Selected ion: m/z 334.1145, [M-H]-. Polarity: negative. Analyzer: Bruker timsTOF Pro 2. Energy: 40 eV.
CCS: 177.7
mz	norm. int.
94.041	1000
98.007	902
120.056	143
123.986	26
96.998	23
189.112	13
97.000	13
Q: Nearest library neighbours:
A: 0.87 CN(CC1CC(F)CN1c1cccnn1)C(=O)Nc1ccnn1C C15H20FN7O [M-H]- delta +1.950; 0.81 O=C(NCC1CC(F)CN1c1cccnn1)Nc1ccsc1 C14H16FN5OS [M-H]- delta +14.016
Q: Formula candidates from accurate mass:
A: C13H21NO9 (+0.4 ppm), C15H18FN5OS (+0.5 ppm), C14H20ClF2N3O2 (+1.7 ppm); 57 CHNOPSFCl formulas within 10 ppm
Q: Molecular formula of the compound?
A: C15H18FN5OS
Q: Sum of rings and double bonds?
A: 9
Q: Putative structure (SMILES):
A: CN(CC1CC(F)CN1c1cccnn1)C(=O)Nc1ccsc1
Q: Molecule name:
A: 3-{[(2S,4S)-4-fluoro-1-(pyridazin-3-yl)pyrrolidin-2-yl]methyl}-3-methyl-1-(thiophen-3-yl)urea
